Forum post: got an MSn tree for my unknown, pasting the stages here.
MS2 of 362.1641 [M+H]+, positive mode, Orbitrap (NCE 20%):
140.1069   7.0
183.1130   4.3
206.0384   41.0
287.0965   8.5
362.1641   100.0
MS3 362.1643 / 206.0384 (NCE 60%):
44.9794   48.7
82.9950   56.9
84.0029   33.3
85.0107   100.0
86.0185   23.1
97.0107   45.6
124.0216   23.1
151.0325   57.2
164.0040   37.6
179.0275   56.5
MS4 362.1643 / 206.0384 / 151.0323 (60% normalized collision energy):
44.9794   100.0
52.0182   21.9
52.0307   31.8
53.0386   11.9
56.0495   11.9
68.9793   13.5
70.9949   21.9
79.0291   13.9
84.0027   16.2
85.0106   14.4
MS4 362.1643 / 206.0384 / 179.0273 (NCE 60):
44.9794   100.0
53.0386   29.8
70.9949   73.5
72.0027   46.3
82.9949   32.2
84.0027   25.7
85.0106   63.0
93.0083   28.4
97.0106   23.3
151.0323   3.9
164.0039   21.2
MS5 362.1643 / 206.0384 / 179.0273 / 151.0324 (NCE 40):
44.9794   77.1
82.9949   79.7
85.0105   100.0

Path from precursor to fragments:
C17H24N5O2S+, minus C8H16N2O gives C9H8N3OS+, minus C2HNO gives C7H7N2S+
C17H24N5O2S+, minus C8H16N2O gives C9H8N3OS+, minus CHN gives C8H7N2OS+, minus CO gives C7H7N2S+
1. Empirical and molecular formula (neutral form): C17H23N5O2S
2. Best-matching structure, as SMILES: CCc1csc(-n2cc(C(=O)N3CCC4OCCN(C)C4C3)cn2)n1
